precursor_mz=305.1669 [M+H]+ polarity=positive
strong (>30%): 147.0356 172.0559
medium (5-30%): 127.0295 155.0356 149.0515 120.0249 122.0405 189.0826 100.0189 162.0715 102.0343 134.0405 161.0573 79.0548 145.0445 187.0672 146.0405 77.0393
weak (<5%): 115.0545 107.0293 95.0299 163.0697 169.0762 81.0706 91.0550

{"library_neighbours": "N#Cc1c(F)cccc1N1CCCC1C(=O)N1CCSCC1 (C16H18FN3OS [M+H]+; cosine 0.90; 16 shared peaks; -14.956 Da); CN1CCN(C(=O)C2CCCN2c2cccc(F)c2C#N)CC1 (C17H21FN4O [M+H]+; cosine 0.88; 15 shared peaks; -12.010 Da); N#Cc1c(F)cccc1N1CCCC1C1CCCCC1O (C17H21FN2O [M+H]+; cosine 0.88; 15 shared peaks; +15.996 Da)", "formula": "C17H21FN2O2", "smiles": "CC1(O)CCOCC1C1CCCN1c1cccc(F)c1C#N", "instrument": "Bruker timsTOF Pro 2", "collision_energy": "60 eV", "ccs": "166.9"}
